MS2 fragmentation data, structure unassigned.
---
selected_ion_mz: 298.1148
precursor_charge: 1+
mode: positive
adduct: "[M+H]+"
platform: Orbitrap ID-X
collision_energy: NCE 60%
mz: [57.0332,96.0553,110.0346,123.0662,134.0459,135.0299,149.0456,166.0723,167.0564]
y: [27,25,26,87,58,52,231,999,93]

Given [M+H]+, one obtains M = 298.1148 - 1.0073 = 297.1075 Da.
Tolerance 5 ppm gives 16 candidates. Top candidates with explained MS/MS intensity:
C11H15N5O5 +0.7 ppm, 100%
C12H19N5S2 -2.2 ppm, 91%
C12H11N9O -3.8 ppm, 94%
The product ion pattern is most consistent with C11H15N5O5 (mass error +0.7 ppm, RDBE 7).
Observed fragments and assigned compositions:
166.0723 C6H8N5O+, loss of an anhydropentose (C5H8O4)
149.0456 C6H5N4O+, loss of C5H11NO4
135.0299 C5H3N4O+, loss of C6H13NO4
134.0459 C5H4N5+, loss of C6H12O5
123.0662 C5H7N4+, loss of C6H9NO5
Each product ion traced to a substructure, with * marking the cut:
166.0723 *n1cnc2c(N)nc(OC)nc21
149.0456 *c1nc(OC)nc2c1ncn2*
134.0459 *c1nc(N)c2ncn(*)c2n1
NPClassifier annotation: Carbohydrates > Nucleosides
Found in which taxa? Vibrio harveyi
So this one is Spongosine, C11H15N5O5, with SMILES COc1nc(N)c2ncn(C3OC(CO)C(O)C3O)c2n1.
